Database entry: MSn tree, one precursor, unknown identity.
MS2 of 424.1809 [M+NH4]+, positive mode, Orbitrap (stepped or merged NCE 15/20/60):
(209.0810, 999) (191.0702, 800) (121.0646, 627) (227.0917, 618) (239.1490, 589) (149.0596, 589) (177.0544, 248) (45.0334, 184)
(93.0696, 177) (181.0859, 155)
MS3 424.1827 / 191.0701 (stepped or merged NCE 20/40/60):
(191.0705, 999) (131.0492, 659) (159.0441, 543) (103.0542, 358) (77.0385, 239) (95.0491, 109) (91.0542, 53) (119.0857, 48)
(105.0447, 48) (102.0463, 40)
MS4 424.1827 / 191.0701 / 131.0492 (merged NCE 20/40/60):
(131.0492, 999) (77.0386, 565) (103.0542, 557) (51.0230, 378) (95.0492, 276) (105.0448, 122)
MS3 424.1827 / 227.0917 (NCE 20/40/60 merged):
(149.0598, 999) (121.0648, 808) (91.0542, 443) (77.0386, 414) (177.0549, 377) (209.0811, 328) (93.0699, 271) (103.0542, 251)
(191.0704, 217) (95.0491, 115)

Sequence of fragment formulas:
C17H30NO11+, minus C6H19NO8 gives C11H11O3+, minus C2H4O2 gives C9H7O+
C17H30NO11+, minus C6H15NO6 gives C11H15O5+
Question: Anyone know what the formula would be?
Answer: C17H26O11
Question: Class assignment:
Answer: Lipids and lipid-like molecules > Prenol lipids > Terpene glycosides
Question: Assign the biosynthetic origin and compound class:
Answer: Terpenoids; Monoterpenoids
Question: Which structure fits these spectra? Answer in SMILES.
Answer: COC(=O)C1=COC(OC2OC(CO)C(O)C(O)C2O)C2C1C(O)CC2(C)O
Question: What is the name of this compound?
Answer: Shanzhiside methyl ester
